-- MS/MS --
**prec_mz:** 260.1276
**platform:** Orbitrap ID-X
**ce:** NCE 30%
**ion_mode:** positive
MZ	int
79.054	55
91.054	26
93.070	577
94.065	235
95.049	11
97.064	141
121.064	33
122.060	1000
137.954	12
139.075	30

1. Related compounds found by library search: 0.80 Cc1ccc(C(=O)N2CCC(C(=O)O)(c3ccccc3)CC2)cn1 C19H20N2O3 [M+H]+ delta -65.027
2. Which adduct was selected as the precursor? [M+H]+
3. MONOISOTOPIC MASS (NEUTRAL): 259.1208
4. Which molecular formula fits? C15H17NO3
5. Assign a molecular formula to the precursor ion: C15H18NO3+
6. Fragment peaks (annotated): 122.060 C7H8NO+; 97.064 C6H9O+; 94.065 C6H8N+; 93.070 C7H9+; 79.054 C6H7+
7. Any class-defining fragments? 91.054 = benzyl/tropylium
8. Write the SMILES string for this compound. c1cc(NC(C=CC=CC)CC(=O)O)ccc1C=O
